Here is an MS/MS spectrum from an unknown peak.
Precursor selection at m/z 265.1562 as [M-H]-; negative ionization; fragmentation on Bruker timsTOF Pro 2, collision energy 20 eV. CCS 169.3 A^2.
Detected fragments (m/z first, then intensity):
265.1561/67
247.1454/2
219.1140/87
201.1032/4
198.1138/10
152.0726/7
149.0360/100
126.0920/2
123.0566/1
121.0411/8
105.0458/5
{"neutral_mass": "266.1630", "precursor_ion": "C14H21N2O3-", "fragments": "219.1140 C12H15N2O2-, 201.1032 C12H13N2O-, 198.1138 C10H16NO3-, 152.0726 C8H10NO2-, 149.0360 C7H5N2O2-, 121.0411 C6H5N2O-, 105.0458 C6H5N2-", "formula": "C14H22N2O3", "smiles": "CCOC1CC(O)(CNC(=O)c2ccc[nH]2)C1(C)C", "name": "N-[(3-ethoxy-1-hydroxy-2,2-dimethylcyclobutyl)methyl]-1H-pyrrole-2-carboxamide"}
